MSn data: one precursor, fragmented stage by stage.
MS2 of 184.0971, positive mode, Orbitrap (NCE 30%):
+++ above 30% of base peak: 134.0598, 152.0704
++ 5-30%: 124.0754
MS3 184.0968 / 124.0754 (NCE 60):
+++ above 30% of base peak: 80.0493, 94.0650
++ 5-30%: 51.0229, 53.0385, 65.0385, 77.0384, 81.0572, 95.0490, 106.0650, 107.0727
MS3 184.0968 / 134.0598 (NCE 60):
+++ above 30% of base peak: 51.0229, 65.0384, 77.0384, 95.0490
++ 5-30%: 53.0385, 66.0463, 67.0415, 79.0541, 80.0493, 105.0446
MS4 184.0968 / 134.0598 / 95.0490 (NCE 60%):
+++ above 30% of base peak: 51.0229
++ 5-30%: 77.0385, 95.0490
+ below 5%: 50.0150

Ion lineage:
C9H14NO3+, minus C2H4O2 gives C7H10NO+
C9H14NO3+, minus CH6O2 gives C8H8NO+, minus C2HN gives C6H7O+
Which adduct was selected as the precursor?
[M+H]+
Composition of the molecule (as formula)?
C9H13NO3
Identify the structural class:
Pyridines and derivatives
Structure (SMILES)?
COCc1c(CO)cnc(C)c1O
Name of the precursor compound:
Ginkgotoxin
